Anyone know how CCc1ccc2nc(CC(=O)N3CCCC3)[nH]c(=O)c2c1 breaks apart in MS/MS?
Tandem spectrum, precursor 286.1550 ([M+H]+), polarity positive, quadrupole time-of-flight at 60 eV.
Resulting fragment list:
masses = [77.039,103.055,105.070,130.066,142.053,157.077,160.076]
heights = [187,999,191,282,269,940,793]
ann = ["C6H5+","","","","C9H6N2+","C10H9N2+",""]
